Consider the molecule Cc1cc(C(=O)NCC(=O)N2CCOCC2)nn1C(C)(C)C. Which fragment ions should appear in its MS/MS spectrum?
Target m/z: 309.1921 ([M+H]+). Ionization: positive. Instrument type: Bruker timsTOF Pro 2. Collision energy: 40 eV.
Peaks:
peak_mz: [88.076, 109.040, 138.067, 165.102, 166.062]
int: [24, 100, 33, 4, 2]
CCS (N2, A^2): 180.9
